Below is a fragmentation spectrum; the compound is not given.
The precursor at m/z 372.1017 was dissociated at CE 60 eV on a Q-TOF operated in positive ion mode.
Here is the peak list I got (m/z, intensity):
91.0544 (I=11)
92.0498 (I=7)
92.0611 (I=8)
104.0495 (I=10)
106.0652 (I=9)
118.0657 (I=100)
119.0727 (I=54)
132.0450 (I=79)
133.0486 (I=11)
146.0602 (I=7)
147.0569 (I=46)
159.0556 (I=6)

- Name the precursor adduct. [M+H]+
- From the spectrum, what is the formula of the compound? C18H17N3O4S
- Which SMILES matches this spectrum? CS(=O)(=O)Cc1ccc(NC(=O)Cn2ncc(=O)c3ccccc32)cc1
